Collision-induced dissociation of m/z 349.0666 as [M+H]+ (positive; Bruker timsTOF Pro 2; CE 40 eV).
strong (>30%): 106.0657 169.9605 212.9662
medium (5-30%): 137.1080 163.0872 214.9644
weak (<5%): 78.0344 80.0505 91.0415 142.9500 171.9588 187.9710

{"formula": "C15H17BrN4O", "smiles": "Cc1nc(NC(=O)N(C)C(C)c2ccccn2)ccc1Br"}
